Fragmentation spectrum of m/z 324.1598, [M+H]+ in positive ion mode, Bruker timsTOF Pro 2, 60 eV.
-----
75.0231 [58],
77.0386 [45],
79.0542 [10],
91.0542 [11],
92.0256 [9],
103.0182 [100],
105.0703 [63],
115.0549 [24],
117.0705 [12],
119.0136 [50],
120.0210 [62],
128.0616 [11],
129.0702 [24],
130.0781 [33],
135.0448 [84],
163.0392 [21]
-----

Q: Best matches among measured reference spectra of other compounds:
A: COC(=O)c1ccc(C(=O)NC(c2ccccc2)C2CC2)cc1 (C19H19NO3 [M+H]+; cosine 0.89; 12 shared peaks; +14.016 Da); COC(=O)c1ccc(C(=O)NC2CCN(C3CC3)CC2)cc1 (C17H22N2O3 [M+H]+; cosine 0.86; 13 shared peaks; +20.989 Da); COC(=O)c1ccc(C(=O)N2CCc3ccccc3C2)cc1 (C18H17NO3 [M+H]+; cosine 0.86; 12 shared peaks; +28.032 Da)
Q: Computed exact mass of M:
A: 323.1521
Q: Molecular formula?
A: C20H21NO3
Q: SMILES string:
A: COC(=O)c1ccc(C(=O)NC(c2ccc(C)cc2)C2CC2)cc1
Q: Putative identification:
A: methyl 4-{[cyclopropyl(4-methylphenyl)methyl]carbamoyl}benzoate
